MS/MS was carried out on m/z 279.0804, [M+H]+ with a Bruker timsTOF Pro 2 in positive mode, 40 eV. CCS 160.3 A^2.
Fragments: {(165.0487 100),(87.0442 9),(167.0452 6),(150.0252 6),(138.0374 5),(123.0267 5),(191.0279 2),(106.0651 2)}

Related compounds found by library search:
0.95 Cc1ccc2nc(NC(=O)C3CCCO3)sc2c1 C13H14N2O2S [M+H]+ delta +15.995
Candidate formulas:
C13H14N2O3S (+2.2 ppm), C12H16ClFO4 (+3.6 ppm), C11H19O4PS (-3.8 ppm), C9H14N2O8 (-6.8 ppm); 42 CHNOPSFCl formulas within 10 ppm
Q: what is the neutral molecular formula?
C13H14N2O3S
Elemental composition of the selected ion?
C13H15N2O3S+
MS2 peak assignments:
165.0487 C8H9N2S+; 150.0252 C7H6N2S+; 87.0442 C4H7O2+
Any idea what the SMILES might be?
Cc1ccc2nc(NC(=O)CCCC(=O)O)sc2c1
